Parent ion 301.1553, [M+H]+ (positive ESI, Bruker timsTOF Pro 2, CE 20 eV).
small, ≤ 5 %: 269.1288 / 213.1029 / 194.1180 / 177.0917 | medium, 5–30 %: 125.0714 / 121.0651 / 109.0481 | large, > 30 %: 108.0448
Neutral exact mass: 300.1474. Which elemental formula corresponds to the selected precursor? C17H21N2O3+. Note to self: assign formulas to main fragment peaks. 194.1180 C11H16NO2+; 177.0917 C11H13O2+; 125.0714 C6H9N2O+; 108.0448 C6H6NO+. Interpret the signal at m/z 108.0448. C6H6NO+. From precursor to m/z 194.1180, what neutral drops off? C6H5NO. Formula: C17H20N2O3. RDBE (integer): 9. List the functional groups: ester; amide; methoxy; benzene ring. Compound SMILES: O=C(OC)C(C)C(NC(=O)c1cc[nH]c1C)c1ccccc1.
